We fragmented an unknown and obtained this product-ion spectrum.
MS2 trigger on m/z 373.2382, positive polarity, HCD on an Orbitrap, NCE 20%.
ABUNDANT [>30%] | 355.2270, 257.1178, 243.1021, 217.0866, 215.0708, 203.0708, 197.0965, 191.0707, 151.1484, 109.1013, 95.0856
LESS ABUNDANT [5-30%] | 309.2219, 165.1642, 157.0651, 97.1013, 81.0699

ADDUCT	[M+H-H2O]+
FORMULA	C23H34O5
GROUPS	carboxylic acid; alcohol; benzene ring
SMILES	CCCCCC(O)CCC1C(O)CC2Cc3c(cccc3OCC(=O)O)CC21
NAME	Treprostinil
